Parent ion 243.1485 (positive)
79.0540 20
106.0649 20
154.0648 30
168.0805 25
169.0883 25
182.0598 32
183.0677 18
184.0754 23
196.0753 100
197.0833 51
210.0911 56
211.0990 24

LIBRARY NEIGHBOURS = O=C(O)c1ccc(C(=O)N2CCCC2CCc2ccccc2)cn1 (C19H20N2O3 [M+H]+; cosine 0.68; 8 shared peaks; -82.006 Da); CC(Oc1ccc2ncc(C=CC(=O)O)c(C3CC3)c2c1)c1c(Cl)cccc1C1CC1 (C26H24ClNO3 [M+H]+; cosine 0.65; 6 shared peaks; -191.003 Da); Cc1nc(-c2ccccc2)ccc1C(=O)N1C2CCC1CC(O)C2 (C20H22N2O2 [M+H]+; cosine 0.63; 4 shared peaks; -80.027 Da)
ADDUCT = [M+H]+
NEUTRAL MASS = 242.1419
FORMULA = C15H18N2O
FRAGMENTS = 211.0990 C14H13NO+; 210.0911 C14H12NO+; 197.0833 C13H11NO+; 196.0753 C13H10NO+; 182.0598 C12H8NO+; 169.0883 C12H11N+; 168.0805 C12H10N+; 154.0648 C11H8N+
CLASS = Organoheterocyclic compounds > Quinolines and derivatives > Quinolones and derivatives
SMILES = CC=C1C2C=C(C)CC1(N)c1ccc(=O)[nH]c1C2
NAME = Huperzine A
INSTRUMENT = Orbitrap ID-X
COLLISION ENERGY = NCE 60%
